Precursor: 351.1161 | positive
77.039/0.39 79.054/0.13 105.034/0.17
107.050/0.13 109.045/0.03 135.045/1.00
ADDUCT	[M+H]+
CANDIDATE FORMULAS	C17H16F2N2O4 (+2.9 ppm), C8H21F2N6O3PS (-3.8 ppm), C13H22ClF3O5 (-5.6 ppm); 105 CHNOPSFCl formulas within 10 ppm
FORMULA	C17H16F2N2O4
RDBE	10
SMILES	O=C(NCc1ccc2c(c1)OCO2)NCc1ccccc1OC(F)F
INSTRUMENT	Bruker timsTOF Pro 2
COLLISION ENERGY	60 eV
CCS	174.5
